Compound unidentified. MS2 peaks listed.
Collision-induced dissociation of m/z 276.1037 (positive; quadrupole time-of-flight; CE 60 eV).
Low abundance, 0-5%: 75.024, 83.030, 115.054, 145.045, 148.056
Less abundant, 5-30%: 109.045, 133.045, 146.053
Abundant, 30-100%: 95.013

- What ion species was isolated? [M+H]+
- Monoisotopic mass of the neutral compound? 275.0958
- Precursor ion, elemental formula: C15H15FNO3+
- Can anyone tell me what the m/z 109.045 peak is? C7H6F+
- Characteristic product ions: 109.045 = fluorobenzyl
- State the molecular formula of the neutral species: C15H14FNO3
- Substructure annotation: amide; benzene ring; morpholine; furan; aryl fluoride
- State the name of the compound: 2-(4-fluorophenyl)-4-(furan-2-carbonyl)morpholine
- Predicted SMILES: O=C(c1ccco1)N1CCOC(c2ccc(F)cc2)C1
